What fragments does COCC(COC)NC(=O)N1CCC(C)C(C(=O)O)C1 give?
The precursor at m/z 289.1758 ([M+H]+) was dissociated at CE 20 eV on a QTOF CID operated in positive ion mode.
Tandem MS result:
mass 289.176 height 20
mass 257.150 height 100
mass 239.140 height 7
mass 170.082 height 4
mass 144.103 height 32
mass 142.087 height 12
mass 126.092 height 7
mass 120.103 height 3
mass 98.097 height 3
CCS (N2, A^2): 162.0
